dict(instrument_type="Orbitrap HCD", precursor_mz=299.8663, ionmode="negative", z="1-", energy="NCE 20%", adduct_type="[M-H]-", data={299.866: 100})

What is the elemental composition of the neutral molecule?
C9H5Br2NO
